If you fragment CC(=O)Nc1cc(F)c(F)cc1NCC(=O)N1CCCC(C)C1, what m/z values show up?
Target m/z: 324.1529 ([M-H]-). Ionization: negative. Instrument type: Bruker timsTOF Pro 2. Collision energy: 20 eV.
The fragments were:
# peak_mz,Height,annotation
183.0377,100,C8H5F2N2O-
324.1535,95,C16H20F2N3O2-
282.1429,38,C14H18F2N3O-
225.0477,12,C10H7F2N2O2-
197.0533,8,C9H7F2N2O-
306.1437,8,C16H18F2N3O-
153.0270,4,C7H3F2N2-
155.0428,4,C7H5F2N2-
